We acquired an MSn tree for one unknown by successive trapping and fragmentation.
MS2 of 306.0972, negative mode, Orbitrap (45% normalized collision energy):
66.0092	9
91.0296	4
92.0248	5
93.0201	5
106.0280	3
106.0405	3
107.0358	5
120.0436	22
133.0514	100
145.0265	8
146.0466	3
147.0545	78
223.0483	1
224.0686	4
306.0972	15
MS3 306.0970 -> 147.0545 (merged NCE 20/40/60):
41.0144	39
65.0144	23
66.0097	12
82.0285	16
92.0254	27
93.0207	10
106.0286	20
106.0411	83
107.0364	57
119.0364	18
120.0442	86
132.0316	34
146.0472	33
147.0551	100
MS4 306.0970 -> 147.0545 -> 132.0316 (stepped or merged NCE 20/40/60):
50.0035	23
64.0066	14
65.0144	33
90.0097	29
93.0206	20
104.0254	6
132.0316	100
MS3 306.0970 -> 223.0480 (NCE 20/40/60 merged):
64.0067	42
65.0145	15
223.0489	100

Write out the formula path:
C14H11F3N5- -(C8H6F3)-> C6H5N5- -(CH3)-> C5H2N5-
Question: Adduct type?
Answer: [M-H]-
Question: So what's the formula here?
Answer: C14H12F3N5
Question: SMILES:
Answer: Cc1cc(NCc2ccc(C(F)(F)F)cc2)n2ncnc2n1
